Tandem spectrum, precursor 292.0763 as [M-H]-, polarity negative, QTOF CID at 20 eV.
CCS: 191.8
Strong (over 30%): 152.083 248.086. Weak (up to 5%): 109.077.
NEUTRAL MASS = 293.0834
CANDIDATE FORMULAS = C13H15N3O3S (+0.6 ppm), C14H16NO4P (+6.4 ppm), C13H12FN3O4 (+8.2 ppm); 44 CHNOPSFCl formulas within 10 ppm
FORMULA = C13H15N3O3S
SMILES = CCCc1cc(C(=O)NCc2ccc(C(=O)O)s2)[nH]n1
